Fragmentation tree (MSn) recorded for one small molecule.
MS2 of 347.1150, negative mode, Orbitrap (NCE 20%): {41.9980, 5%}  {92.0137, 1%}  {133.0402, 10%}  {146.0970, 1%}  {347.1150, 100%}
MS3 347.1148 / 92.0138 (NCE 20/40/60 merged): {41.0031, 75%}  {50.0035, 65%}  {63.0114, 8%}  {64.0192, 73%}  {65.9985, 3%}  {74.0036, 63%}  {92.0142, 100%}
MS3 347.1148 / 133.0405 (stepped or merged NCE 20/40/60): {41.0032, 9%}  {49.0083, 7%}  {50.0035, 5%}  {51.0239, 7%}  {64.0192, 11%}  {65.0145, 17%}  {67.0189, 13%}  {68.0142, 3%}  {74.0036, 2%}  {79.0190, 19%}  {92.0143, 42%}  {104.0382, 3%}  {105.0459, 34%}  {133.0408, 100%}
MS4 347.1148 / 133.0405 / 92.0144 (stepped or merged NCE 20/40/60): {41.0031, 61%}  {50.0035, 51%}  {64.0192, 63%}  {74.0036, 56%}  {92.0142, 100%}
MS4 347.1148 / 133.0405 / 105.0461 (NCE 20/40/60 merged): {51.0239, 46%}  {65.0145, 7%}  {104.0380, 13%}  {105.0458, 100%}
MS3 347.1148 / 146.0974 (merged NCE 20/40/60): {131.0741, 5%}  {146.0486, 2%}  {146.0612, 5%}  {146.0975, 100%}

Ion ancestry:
C19H15N4O3-, minus C12H10N2O2 gives C7H5N2O-, minus C2H3N gives C5H2NO-
C19H15N4O3-, minus C12H10N2O2 gives C7H5N2O-, minus CO gives C6H5N2-
C19H15N4O3-, minus C9H3N3O3 gives C10H12N-
- Adduct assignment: [M-H]-
- What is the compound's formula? C19H16N4O3
- Translate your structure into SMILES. Cc1nc(-c2cccc(NC(=O)c3cc(-c4ccco4)[nH]n3)c2)oc1C
